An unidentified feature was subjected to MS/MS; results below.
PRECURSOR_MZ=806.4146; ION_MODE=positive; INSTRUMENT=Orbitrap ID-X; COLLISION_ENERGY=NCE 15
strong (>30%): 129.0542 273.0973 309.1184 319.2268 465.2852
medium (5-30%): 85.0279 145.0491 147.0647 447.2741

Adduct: [M+NH4]+
Formula: C38H60O17
Smiles: C=C1CC23CCC4C(C)(C(=O)OC5OC(CO)C(O)C(O)C5O)CCCC4(C)C2CCC1(OC1OC(CO)C(O)C(O)C1OC1OC(C)C(O)C(O)C1O)C3
Name: Dulcoside A
